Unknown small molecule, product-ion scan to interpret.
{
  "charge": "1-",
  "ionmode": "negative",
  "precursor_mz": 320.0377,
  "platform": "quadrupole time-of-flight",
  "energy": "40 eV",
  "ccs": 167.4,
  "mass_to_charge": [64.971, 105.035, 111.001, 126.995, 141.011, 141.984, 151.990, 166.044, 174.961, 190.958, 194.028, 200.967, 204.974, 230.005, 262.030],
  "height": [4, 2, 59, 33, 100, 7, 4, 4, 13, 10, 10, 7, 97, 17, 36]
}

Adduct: [M-H]-
Formula: C12H16ClNO5S
Smiles: CCCN(CC(=O)O)S(=O)(=O)c1ccc(Cl)cc1OC
Name: 2-(N-propyl-4-chloro-2-methoxybenzenesulfonamido)acetic acid
